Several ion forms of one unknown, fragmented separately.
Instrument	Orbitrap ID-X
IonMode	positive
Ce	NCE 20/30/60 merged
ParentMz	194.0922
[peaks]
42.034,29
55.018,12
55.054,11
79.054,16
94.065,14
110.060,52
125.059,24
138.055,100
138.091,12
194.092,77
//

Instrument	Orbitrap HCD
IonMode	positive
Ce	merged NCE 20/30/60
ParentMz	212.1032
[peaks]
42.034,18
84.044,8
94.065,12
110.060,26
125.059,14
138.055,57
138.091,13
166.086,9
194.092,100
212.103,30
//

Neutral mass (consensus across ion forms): 211.0955 from 194.0922 as [M+H-H2O]+, 211.0959 from 212.1032 as [M+H]+
Provide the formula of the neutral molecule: C9H13N3O3
Annotated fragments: from the [M+H]+ precursor, 194.092 C9H12N3O2+
Structure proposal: Cn1cc(C2OCCCC2C(=O)O)nn1
